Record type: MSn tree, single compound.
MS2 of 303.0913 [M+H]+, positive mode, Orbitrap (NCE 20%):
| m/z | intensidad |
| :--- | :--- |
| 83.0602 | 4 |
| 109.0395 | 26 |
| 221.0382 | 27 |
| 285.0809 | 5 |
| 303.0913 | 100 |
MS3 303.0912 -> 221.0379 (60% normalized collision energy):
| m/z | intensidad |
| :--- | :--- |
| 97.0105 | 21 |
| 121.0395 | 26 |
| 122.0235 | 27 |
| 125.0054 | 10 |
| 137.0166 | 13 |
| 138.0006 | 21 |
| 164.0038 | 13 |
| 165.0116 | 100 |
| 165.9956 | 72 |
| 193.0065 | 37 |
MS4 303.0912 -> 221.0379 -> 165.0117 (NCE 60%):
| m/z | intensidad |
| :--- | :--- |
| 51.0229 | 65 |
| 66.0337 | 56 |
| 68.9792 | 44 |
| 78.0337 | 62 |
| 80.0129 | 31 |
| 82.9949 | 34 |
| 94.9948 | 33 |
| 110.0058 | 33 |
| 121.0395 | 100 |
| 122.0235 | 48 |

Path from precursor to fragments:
C14H15N4O2S+ -(C4H6N2)-> C10H9N2O2S+ -(C3H4O)-> C7H5N2OS+
Molecular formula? C14H14N4O2S
Annotated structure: CCOc1ccc2nc(NC(=O)c3ccnn3C)sc2c1
